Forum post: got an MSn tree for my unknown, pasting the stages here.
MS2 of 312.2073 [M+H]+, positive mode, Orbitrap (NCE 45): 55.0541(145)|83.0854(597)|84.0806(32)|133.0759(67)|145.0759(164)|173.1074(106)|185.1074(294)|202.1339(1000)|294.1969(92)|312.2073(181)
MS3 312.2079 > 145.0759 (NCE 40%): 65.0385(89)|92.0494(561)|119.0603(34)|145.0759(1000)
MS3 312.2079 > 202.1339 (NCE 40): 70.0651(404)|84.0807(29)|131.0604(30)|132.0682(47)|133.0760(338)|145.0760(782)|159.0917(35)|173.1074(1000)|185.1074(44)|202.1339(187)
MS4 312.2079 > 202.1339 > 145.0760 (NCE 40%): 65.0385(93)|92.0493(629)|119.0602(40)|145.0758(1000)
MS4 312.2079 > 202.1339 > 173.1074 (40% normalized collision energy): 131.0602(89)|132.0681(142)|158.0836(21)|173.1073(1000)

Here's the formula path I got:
C19H26N3O+ -(C10H17NO)-> C9H9N2+
C19H26N3O+ -(C7H10O)-> C12H16N3+ -(C3H7N)-> C9H9N2+
C19H26N3O+ -(C7H10O)-> C12H16N3+ -(CH3N)-> C11H13N2+
{"formula": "C19H25N3O", "smiles": "O=C(C1CCCCC1)N1CCCC(c2nc3ccccc3[nH]2)C1"}
